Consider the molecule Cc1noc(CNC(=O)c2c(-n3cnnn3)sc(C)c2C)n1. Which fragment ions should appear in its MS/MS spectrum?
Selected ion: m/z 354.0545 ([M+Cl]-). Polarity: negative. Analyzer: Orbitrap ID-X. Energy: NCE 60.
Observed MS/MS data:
>30%	234.0346 [C10H8N3O2S-],233.0508,194.0395,179.0286,152.0176 [C7H6NOS-],41.9982 [CNO-],41.0142 [CHN2-]
5-30%	206.0397 [C9H8N3OS-],151.0337,151.0099,96.0203 [C3H2N3O-],69.0093 [C2HN2O-],42.0094
